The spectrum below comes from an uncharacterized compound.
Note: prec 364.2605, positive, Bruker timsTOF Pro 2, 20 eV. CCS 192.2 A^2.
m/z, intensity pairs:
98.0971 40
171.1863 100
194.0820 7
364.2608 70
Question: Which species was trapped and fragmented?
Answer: [M+H]+
Question: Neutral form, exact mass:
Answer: 363.2522
Question: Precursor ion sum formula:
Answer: C20H34N3O3+
Question: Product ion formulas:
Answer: 194.0820 C10H12NO3+, 171.1863 C10H23N2+, 98.0971 C6H12N+
Question: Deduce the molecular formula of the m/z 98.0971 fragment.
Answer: C6H12N+
Question: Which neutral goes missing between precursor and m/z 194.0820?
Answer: C10H22N2
Question: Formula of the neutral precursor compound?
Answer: C20H33N3O3
Question: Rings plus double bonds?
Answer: 6
Question: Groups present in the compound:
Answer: ester, amide, methoxy, tertiary amine, piperidine
Question: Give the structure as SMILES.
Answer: CCc1[nH]c(C(=O)N2CCC(CN(C)C(C)C)CC2)c(C)c1C(=O)OC
